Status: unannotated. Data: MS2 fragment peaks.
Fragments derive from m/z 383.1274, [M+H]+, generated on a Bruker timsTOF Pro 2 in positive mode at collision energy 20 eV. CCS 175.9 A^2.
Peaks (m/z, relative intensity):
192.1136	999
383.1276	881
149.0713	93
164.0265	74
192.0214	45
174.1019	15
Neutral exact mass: 382.1197. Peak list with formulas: 192.1136 C10H14N3O+, 192.0214 C10H7ClNO+, 164.0265 C9H7ClN+, 149.0713 C8H9N2O+. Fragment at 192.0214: C10H7ClNO+. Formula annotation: C20H19ClN4O2. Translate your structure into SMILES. O=C(Cc1c[nH]c2ccc(Cl)cc12)N1CCN(C(=O)c2ccccn2)CC1. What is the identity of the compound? 2-(5-chloro-1H-indol-3-yl)-1-[4-(pyridine-2-carbonyl)piperazin-1-yl]ethan-1-one.
